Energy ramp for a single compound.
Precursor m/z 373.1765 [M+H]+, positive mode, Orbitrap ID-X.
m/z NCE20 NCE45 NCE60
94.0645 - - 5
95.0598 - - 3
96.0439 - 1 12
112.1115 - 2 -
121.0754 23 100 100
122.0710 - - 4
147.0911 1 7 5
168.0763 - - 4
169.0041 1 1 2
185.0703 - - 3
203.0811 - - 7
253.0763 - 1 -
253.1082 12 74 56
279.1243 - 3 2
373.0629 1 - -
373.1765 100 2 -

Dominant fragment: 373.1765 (C21H21N6O+) at low energy, 121.0754 (C7H9N2+) at high energy.
{"fragments": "253.1082 C14H13N4O+, 121.0754 C7H9N2+", "formula": "C21H20N6O", "smiles": "Cc1nc(N2CCN(c3ccccn3)CC2)nc2oc(-c3ccccc3)nc12", "name": "1-{7-METHYL-2-PHENYL-[1,3]OXAZOLO[5,4-D]PYRIMIDIN-5-YL}-4-(PYRIDIN-2-YL)PIPERAZINE"}
